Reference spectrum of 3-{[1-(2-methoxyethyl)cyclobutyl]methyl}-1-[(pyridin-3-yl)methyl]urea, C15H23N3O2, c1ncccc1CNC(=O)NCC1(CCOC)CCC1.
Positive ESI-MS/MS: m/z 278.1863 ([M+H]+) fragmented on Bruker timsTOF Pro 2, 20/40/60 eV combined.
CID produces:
92.050 / 40 <C6H6N+>; 93.058 / 47 <C6H7N+>;
95.086 / 53 <C7H11+>; 109.077 / 60 <C6H9N2+>;
135.056 / 100 <C7H7N2O+>; 152.082 / 14 <C7H10N3O+>;
246.161 / 24 <C14H20N3O+>; 278.187 / 37 <C15H24N3O2+>
Ion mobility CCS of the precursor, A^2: 164.9
